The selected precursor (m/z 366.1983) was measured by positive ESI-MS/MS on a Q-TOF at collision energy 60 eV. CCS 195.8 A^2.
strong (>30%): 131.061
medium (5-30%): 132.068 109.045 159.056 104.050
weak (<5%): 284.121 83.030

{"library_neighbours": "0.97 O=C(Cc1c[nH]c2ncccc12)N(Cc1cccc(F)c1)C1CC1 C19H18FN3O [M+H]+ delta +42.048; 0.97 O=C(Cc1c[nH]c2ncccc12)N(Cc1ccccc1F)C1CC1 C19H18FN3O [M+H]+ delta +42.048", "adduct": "[M+H]+", "formula": "C22H24FN3O", "fragments": "132.068 C8H8N2+; 131.061 C8H7N2+; 109.045 C7H6F+", "smiles": "O=C(Cc1c[nH]c2ncccc12)N(Cc1ccccc1F)C1CCCCC1"}
